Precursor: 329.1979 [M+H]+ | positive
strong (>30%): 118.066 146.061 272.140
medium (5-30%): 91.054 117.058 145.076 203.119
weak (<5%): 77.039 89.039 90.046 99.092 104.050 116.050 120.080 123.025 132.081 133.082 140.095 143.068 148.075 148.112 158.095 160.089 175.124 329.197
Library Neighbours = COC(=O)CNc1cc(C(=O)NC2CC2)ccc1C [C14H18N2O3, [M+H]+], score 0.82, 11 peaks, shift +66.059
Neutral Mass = 328.1899
Candidate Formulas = C9H26FN8O2P (+1.8 ppm), C18H24N4O2 (+2.1 ppm), C14H30ClFN2O3 (-6.9 ppm); 29 CHNOPSFCl formulas within 10 ppm
Formula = C18H24N4O2
Rdbe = 9
Smiles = Cc1ccc(C(=O)NC2CC2)cc1NCc1nc(CC(C)C)no1
Instrument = Bruker timsTOF Pro 2
Collision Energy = 20/40/60 eV combined
Ccs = 178.2
